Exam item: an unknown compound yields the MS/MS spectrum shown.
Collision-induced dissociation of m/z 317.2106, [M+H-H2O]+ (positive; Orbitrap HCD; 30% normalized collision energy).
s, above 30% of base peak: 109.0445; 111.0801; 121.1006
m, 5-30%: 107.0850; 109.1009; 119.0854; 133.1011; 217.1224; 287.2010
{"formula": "C20H30O4", "name": "Deoxyandrographolide", "smiles": "OC1CCC2(C)C(CCC3=CCOC3=O)=C(C)CCC2C1(C)CO"}
